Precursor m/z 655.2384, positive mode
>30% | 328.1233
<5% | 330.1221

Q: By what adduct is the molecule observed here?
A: [2M+H]+
Q: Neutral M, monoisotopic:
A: 327.1154
Q: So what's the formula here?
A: C16H17N5OS
Q: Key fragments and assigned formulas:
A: 328.1233 C16H18N5OS+
Q: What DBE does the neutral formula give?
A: 11
Q: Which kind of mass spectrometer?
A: Bruker timsTOF Pro 2
Q: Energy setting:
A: 20 eV
Q: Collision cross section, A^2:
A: 244.2
